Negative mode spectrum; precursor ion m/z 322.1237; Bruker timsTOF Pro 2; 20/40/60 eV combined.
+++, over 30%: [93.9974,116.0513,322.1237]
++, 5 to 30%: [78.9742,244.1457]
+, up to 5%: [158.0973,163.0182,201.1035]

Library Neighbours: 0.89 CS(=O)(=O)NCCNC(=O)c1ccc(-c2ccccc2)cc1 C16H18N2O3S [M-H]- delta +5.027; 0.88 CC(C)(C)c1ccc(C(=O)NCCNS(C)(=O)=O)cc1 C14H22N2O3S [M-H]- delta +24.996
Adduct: [M-H]-
Neutral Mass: 323.1304
Formula: C15H21N3O3S
Fragments: 116.0513 C8H6N-; 93.9974 CH4NO2S-; 78.9742 HNO2S-
Smiles: n1(CCC)c(C(=O)NCCNS(C)(=O)=O)cc2ccccc21
